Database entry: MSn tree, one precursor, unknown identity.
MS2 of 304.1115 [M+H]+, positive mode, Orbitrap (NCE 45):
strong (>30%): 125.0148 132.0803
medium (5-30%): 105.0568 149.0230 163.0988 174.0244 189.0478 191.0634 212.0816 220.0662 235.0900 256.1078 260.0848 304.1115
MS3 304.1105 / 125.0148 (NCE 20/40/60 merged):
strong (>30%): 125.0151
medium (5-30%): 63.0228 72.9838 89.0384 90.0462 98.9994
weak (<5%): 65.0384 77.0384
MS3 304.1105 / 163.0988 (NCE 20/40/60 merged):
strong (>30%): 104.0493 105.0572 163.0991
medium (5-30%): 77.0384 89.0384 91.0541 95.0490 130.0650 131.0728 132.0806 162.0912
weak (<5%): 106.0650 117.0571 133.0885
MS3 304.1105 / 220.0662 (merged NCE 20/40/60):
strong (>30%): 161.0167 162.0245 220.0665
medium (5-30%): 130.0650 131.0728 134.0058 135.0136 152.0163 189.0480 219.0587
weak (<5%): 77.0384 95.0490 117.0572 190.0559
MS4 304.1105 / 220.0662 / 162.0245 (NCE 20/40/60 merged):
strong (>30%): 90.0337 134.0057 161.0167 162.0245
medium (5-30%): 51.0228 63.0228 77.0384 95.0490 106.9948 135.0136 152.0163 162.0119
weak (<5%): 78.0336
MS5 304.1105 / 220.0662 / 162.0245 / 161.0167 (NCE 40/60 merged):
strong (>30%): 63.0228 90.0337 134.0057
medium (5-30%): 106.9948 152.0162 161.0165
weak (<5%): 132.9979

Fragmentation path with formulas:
C15H18N3O2S+, minus C5H5N2OS gives C10H13NO+
{"formula": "C15H17N3O2S", "smiles": "CSc1nccc(Oc2ccc(N3CCOCC3)cc2)n1", "name": "4-(4-{[2-(methylsulfanyl)-4-pyrimidinyl]oxy}phenyl)morpholine"}
